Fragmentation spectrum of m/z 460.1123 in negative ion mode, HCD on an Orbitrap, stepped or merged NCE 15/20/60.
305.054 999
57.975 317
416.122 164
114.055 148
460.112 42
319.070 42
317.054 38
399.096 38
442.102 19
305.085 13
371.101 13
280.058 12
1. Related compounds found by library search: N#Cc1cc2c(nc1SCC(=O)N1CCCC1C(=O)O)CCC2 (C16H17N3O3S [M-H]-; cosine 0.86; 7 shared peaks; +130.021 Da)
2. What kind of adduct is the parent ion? [M-H]-
3. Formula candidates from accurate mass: C23H19F4N3OS (+2.3 ppm), C17H16FN9O6 (-2.6 ppm), C25H20FN3O3S (-3.0 ppm), C23H14F3N7O (-3.5 ppm); 158 CHNOPSFCl formulas within 5 ppm
4. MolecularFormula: C25H20FN3O3S
5. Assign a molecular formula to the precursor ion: C25H19FN3O3S-
6. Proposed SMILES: N#Cc1c(-c2ccc(F)cc2)cc(-c2ccccc2)nc1SCC(=O)N1CCCC1C(=O)O
7. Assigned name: 1-({[3-cyano-4-(4-fluorophenyl)-6-phenyl-2-pyridinyl]sulfanyl}acetyl)proline
